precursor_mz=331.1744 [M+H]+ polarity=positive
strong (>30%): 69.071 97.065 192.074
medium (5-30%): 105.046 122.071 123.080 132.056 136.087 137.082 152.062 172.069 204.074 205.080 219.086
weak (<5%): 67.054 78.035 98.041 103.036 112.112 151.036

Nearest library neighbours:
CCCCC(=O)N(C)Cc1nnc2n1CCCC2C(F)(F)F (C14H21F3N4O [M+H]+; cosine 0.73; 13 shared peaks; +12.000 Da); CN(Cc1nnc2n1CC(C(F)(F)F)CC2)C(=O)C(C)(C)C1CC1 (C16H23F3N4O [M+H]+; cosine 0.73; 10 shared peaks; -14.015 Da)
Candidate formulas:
C10H27N4O6P (+0.9 ppm), C15H21F3N4O (+1.1 ppm), C17H30O2S2 (-4.8 ppm); 44 CHNOPSFCl formulas within 10 ppm
Composition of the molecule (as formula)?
C15H21F3N4O
Structure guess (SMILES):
CCC1(C(=O)N(C)Cc2nnc3n2CCCC3C(F)(F)F)CC1
Instrument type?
Bruker timsTOF Pro 2
Which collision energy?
60 eV
Collision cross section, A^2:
172.4
